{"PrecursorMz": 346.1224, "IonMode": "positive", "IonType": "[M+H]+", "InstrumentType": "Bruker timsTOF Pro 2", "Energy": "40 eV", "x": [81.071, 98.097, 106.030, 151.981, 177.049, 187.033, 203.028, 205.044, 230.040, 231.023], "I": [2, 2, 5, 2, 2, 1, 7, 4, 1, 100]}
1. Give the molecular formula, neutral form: C17H19N3O3S
2. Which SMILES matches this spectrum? O=C(Nc1ccsc1C(=O)NC1CCCCC1O)c1ccncc1
